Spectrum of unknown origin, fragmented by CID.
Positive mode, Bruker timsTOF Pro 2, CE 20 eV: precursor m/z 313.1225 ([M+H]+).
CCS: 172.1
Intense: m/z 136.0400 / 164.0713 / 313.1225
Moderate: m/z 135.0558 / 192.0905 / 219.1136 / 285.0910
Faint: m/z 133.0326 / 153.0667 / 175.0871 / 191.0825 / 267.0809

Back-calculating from [M+H]+, 313.1225 - 1.0073 yields a neutral mass of 312.1152 Da.
Mass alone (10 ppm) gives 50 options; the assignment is C14H20N2O4S, error +2.7 ppm, RDBE 6.
Working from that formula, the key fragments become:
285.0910 C12H17N2O4S+, loss of ethylene (C2H4)
192.0905 C10H12N2O2+, loss of C4H9O2S
164.0713 C9H10NO2+, loss of C5H11NO2S
136.0400 C7H6NO2+, loss of C7H15NO2S
135.0558 C7H7N2O+, loss of C7H14O3S
The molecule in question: 2-ethoxy-6-methyl-N-(3-methyl-1,1-dioxo-1lambda6-thiolan-3-yl)pyridine-3-carboxamide (C14H20N2O4S), SMILES CCOc1nc(C)ccc1C(=O)NC1(C)CCS(=O)(=O)C1.
